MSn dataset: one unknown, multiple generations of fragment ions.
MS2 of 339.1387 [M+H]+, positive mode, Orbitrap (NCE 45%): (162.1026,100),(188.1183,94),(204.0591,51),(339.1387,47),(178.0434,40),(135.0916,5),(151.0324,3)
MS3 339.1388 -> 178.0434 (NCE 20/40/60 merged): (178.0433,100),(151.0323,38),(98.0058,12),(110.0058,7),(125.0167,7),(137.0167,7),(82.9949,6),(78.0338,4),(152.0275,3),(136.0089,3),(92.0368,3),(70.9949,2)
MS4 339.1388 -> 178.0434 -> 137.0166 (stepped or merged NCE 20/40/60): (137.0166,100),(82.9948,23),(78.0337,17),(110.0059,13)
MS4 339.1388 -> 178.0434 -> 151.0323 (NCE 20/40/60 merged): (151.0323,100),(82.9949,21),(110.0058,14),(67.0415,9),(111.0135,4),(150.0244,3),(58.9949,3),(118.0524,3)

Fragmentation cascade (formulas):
C17H19N6S+ -(C9H11N3)-> C8H8N3S+ -(C2H3N)-> C6H5N2S+
C17H19N6S+ -(C9H11N3)-> C8H8N3S+ -(CHN)-> C7H7N2S+
formula	C17H18N6S
smiles	c1cc2sc(N3CCN(c4ncnc5c4CCC5)CC3)nc2cn1
